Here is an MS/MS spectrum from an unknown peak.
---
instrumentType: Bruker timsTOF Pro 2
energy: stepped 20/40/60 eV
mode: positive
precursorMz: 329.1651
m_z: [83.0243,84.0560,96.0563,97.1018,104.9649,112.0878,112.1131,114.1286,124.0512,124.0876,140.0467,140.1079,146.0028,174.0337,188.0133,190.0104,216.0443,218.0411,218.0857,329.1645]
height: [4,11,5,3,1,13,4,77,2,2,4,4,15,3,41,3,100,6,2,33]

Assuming [M+H]+, what neutral mass results? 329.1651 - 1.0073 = 328.1578 Da.
Accurate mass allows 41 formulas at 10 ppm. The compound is C14H24N4O3S (+2.8 ppm, 5 rings plus double bonds).
Interpreting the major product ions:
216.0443 C7H10N3O3S+, loss of C7H15N
146.0028 C3H4N3O2S+, loss of C11H21NO
114.1286 C7H16N+, loss of C7H9N3O3S
112.1131 C7H14N+, loss of C7H11N3O3S
112.0878 C5H10N3+, loss of C9H15NO3S
96.0563 C4H6N3+, loss of C10H19NO3S
84.0560 C3H6N3+, loss of C11H19NO3S
Here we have 1-(2,6-dimethylpiperidin-1-yl)-2-[(4-ethyl-5-methyl-4H-1,2,4-triazol-3-yl)sulfonyl]ethan-1-one, C14H24N4O3S, whose SMILES is C(C)n1c(C)nnc1S(=O)(=O)CC(=O)N1C(C)CCCC1C.
